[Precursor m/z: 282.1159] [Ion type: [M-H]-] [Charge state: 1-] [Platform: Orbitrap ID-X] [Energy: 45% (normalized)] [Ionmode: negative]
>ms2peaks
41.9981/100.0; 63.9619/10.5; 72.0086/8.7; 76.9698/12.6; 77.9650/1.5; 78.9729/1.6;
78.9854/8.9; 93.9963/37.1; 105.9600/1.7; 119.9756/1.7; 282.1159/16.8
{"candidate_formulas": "C9H22ClN5OS (-0.6 ppm), C12H23F2NS2 (-2.9 ppm), C14H21NO3S (-3.7 ppm), C12H15F2N5O (-4.6 ppm), C12H20F3NOS (+5.0 ppm); 11 CHNOPSFCl formulas within 5 ppm", "formula": "C14H21NO3S", "fragments": "93.9963 CH4NO2S-; 76.9698 CHO2S-; 41.9981 CNO-", "diagnostic_ions": "41.9981 = cyanate", "smiles": "c1cc(CC(C)C)ccc1C(C)C(=O)NS(C)(=O)=O", "name": "reparixin"}
